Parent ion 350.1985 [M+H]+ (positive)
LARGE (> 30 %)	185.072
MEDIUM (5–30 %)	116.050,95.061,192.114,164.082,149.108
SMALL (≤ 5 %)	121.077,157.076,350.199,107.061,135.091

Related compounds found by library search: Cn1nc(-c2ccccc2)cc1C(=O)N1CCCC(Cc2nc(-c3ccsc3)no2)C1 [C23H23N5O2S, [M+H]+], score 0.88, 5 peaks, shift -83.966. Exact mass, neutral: 349.1903. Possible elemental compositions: C9H26ClF2N9O (-1.3 ppm), C20H23N5O (+2.8 ppm), C12H27F4N5S (-3.2 ppm), C17H27N5OS (-6.9 ppm), C17H29F2NO2S (+7.2 ppm); 27 CHNOPSFCl formulas within 10 ppm. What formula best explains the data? C20H23N5O. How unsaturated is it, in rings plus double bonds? 12. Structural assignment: Cn1nc(-c2ccccc2)cc1C(=O)N1CCC(c2ccnn2C)CC1. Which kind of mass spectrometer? Bruker timsTOF Pro 2. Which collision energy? 40 eV. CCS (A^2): 196.2.
